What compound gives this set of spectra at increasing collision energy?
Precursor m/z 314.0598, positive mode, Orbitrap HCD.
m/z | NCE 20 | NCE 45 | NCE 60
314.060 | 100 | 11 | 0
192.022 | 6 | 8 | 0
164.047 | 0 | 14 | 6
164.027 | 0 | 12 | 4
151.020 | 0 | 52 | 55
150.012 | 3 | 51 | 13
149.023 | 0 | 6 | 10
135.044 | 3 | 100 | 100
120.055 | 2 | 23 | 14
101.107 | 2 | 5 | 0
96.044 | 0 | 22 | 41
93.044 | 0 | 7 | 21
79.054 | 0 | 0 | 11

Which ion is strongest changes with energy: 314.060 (C15H12N3O3S+) at the low end, 135.044 (C8H7O2+) at the high end.
What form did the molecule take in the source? [M+H]+. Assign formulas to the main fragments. 164.027 C7H6N3S+, 151.020 C6H5N3S+, 150.012 C6H4N3S+, 149.023 C8H5O3+, 135.044 C8H7O2+, 120.055 C6H6N3+, 79.054 C6H7+. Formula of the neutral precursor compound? C15H11N3O3S. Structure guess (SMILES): O=C(CSc1nnc2ccccn12)c1ccc2c(c1)OCO2.
